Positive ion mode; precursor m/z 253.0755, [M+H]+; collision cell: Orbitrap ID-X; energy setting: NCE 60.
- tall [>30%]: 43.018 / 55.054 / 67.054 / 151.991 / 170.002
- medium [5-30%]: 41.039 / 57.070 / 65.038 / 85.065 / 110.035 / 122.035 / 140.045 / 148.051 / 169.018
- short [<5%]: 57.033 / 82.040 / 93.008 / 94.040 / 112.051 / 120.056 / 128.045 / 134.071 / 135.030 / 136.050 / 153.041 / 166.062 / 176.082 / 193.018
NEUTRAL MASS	252.0681
PRECURSOR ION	C10H13N4O2S+
FRAGMENTS	169.018 C5H5N4OS+; 151.991 C5H2N3OS+; 67.054 C5H7+; 55.054 C4H7+; 43.018 C2H3O+
DIAGNOSTIC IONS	57.070 = butyl cation
FORMULA	C10H12N4O2S
RDBE	7
GROUPS	imidazole, pyrimidine
SMILES	O=c1[nH]c(=S)n(CC2CCCO2)c2nc[nH]c12
